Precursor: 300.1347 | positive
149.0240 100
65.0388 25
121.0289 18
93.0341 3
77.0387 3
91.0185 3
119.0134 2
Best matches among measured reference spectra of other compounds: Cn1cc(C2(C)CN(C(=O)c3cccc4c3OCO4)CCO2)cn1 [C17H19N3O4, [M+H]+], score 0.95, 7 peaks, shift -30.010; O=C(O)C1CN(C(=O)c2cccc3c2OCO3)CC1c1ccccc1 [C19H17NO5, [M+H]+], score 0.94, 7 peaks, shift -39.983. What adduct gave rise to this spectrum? [M+H]+. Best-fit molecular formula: C16H17N3O3. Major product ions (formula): 149.0240 C8H5O3+; 121.0289 C7H5O2+; 93.0341 C6H5O+; 65.0388 C5H5+. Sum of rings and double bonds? 10. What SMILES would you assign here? O=C(c1cccc2c1OCO2)N1CCCC(n2cccn2)C1. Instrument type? Bruker timsTOF Pro 2. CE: 60 eV. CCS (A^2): 164.5.
